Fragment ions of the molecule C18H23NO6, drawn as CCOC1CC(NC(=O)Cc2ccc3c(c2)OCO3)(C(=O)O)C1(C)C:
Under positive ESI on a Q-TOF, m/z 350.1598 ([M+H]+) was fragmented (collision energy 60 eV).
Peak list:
77.040 ... 26 = C6H5+, 79.055 ... 15 = C6H7+, 80.050 ... 5 = C5H6N+, 81.058 ... 8 = C5H7N+, 81.071 ... 4 = C6H9+, 96.081 ... 22 = C6H10N+, 97.065 ... 9 = C6H9O+, 105.034 ... 10 = C7H5O+, 114.092 ... 12 = C6H12NO+, 135.045 ... 100 = C8H7O2+, 142.123 ... 3 = C8H16NO+
Ion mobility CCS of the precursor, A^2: 178.2
